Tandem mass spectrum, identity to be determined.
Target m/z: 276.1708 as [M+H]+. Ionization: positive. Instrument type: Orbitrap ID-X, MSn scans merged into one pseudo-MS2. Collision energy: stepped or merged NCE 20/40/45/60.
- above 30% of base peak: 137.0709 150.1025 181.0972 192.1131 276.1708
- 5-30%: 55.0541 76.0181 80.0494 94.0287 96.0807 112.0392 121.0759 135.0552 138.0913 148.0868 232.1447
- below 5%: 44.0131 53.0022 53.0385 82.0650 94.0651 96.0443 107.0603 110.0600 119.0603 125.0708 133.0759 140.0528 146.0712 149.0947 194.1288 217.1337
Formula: C15H21N3O2
Smiles: CN(C(=O)CC1CC1)c1ccc(N2CCOCC2)nc1
